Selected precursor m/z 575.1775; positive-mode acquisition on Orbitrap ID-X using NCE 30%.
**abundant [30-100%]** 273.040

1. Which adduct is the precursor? [M+H]+
2. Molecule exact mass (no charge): 574.1707
3. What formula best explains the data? C27H26ClF3N6O3
4. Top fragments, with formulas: 273.040 C12H9ClF3N2+
5. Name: Telotristat ethyl
6. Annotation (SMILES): CCOC(=O)C(N)Cc1ccc(-c2cc(OC(c3ccc(Cl)cc3-n3ccc(C)n3)C(F)(F)F)nc(N)n2)cc1
